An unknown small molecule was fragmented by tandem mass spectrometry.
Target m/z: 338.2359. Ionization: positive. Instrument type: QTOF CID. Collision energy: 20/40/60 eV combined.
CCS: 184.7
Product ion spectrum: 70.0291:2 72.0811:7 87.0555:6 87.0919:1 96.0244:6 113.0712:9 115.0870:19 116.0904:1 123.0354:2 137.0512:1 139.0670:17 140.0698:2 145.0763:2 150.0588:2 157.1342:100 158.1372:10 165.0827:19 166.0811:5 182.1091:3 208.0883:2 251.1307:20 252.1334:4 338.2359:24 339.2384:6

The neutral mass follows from [M+H]+ as 338.2359 - 1.0073 = 337.2286 Da.
15 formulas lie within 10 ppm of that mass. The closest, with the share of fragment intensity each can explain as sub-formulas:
C14H29F2N5O2 -0.9 ppm, 59%
C15H33FN3O2P -2.4 ppm, 59%
C17H28FN5O +2.5 ppm, 89%
C14H32FN5OS -7.5 ppm, 60%
C12H31N7O2S +7.8 ppm, 72%
Going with C17H28FN5O here - most fragments fit it, +2.5 ppm off, RDBE 6.
Formulas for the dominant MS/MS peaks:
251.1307 C12H16FN4O+, loss of C5H13N
165.0827 C9H10FN2+, loss of C8H19N3O
157.1342 C8H17N2O+, loss of C9H12FN3
139.0670 C7H8FN2+, loss of C10H21N3O
115.0870 C5H11N2O+, loss of C12H18FN3
Assign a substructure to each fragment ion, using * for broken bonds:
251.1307 *CCNC(=O)N1CCN(c2ncccc2F)CC1
165.0827 *CCN(CC*)c1ncccc1F
157.1342 *C(=O)NCCN(CC)C(C)C
115.0870 *C(=O)NCCN(*)CC
Formula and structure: C17H28FN5O; CCN(CCNC(=O)N1CCN(c2ncccc2F)CC1)C(C)C
